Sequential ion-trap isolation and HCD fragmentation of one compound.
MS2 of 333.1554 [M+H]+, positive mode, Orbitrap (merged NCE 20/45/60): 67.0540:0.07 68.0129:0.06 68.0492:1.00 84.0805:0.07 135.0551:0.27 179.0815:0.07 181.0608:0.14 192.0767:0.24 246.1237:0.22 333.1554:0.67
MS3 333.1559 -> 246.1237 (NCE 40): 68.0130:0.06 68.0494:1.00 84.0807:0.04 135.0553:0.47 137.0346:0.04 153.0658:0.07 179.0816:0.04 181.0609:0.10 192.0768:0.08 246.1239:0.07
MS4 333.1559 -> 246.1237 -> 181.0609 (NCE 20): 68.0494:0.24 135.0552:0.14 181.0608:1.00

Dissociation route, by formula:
C16H21N4O4+ -(C3H5NO2)-> C13H16N3O2+
What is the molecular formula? C16H20N4O4. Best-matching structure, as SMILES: O=C(c1cc(=O)[nH]c(C2CC2)n1)N1CCC(N2CCOC2=O)CC1.
